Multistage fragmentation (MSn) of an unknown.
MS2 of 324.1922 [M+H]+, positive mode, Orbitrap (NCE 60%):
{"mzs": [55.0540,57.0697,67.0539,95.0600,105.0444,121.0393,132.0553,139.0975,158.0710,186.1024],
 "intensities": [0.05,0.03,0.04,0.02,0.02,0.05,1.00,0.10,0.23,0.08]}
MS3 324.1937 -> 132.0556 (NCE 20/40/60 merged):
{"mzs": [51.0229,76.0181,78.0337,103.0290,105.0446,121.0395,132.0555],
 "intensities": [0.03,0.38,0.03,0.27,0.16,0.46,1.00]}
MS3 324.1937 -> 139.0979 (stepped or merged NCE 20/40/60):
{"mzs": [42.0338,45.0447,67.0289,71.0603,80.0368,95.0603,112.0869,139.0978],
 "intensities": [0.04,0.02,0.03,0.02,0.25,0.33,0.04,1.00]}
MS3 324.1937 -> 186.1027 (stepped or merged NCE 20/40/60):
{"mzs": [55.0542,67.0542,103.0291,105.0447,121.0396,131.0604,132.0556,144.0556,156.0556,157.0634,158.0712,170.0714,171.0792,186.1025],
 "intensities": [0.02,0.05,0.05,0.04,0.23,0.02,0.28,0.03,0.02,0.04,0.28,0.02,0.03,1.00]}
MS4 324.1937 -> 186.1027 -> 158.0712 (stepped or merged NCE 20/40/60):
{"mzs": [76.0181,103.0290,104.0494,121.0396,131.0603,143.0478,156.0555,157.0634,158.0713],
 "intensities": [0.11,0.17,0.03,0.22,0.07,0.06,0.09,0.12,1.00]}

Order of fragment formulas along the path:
C17H22N7+ -(C10H16N4)-> C7H6N3+
C17H22N7+ -(C11H11N3)-> C6H11N4+
C17H22N7+ -(C6H10N4)-> C11H12N3+ -(C2H4)-> C9H8N3+
{"formula": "C17H21N7", "smiles": "CN(C)c1cc(NC2CCN(c3cc(C#N)ccn3)CC2)ncn1"}
